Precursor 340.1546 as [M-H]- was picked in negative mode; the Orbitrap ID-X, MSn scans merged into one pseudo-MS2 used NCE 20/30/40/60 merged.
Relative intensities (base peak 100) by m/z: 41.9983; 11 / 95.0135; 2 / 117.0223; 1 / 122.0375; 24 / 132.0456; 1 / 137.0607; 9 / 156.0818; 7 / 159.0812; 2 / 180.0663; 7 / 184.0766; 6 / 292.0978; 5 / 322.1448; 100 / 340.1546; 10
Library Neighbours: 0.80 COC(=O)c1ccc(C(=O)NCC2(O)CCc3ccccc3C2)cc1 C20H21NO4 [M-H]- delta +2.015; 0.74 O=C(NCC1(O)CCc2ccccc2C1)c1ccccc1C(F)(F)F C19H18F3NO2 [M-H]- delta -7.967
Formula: C20H23NO4
Fragments: 322.1448 C20H20NO3-; 156.0818 C11H10N-; 137.0607 C8H9O2-; 122.0375 C7H6O2-; 41.9983 CNO-
Diagnostic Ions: 41.9983 = cyanate
Rdbe: 10
Smiles: COc1cc(OC)cc(C(=O)NCC2(O)CCc3ccccc3C2)c1
